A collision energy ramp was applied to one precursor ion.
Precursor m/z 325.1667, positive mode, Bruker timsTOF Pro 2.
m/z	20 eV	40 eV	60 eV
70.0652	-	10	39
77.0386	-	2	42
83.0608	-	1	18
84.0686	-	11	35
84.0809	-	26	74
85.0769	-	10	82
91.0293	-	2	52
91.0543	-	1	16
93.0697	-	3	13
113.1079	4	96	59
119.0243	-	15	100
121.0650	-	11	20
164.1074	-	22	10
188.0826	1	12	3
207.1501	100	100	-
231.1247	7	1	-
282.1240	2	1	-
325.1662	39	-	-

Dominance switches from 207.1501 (C12H19N2O+) to 119.0243 (C6H3N2O+) across the collision energy range.
Adduct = [M+H]+
Fragments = 207.1501 C12H19N2O+; 188.0826 C10H10N3O+; 164.1074 C10H14NO+; 121.0650 C8H9O+; 119.0243 C6H3N2O+; 113.1079 C6H13N2+; 93.0697 C7H9+; 91.0543 C7H7+
Formula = C18H20N4O2
Smiles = N#Cc1c[nH]c(C(=O)N2CCN(CCOc3ccccc3)CC2)c1
